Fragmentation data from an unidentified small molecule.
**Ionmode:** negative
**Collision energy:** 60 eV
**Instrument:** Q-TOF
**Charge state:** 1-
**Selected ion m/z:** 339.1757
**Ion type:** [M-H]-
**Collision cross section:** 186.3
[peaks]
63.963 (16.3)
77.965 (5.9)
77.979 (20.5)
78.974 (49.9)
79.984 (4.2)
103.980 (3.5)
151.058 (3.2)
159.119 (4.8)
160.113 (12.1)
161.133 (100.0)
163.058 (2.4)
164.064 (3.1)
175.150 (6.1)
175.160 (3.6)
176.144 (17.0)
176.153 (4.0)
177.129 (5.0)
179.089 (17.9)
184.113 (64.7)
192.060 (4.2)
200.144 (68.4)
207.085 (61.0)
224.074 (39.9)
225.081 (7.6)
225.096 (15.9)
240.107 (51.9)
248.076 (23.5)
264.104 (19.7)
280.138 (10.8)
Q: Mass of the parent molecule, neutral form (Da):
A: 340.1821
Q: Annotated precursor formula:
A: C17H27N2O3S-
Q: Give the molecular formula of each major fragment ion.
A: 240.107 C12H18NO2S-; 224.074 C11H14NO2S-; 207.085 C12H15OS-; 161.133 C12H17-; 78.974 HNO2S-
Q: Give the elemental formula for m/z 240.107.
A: C12H18NO2S-
Q: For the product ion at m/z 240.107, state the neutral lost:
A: C5H9NO
Q: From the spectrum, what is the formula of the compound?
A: C17H28N2O3S
Q: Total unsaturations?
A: 5
Q: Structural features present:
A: amide; sulfonamide; benzene ring
Q: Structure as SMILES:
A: Cc1cc(C(C)(C)C)cc(C)c1S(=O)(=O)NC(C)(C)CC(N)=O
